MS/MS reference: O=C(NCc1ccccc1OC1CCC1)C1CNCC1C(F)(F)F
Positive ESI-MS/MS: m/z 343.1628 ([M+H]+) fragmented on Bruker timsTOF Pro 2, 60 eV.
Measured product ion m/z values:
n | M/Z | Relative | Annotation
1 | 77.039 | 32 | C6H5+
2 | 79.055 | 27 | C6H7+
3 | 91.055 | 100 | C7H7+
4 | 103.055 | 13 | 
5 | 105.070 | 68 | C8H9+
6 | 107.050 | 82 | 
7 | 109.027 | 7 | C4H4F3+
8 | 115.054 | 10 | C9H7+
9 | 119.050 | 19 | 
10 | 121.065 | 7 | C8H9O+
11 | 128.063 | 8 | 
12 | 131.050 | 24 | 
13 | 132.057 | 13 | C9H8O+
14 | 133.066 | 24 | 
15 | 137.022 | 16 | C5H4F3O+
16 | 138.053 | 38 | C5H7F3N+
17 | 145.065 | 11 | C10H9O+
18 | 146.073 | 13 | C10H10O+
19 | 166.048 | 20 | C6H7F3NO+
Ion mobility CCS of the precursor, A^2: 180.4
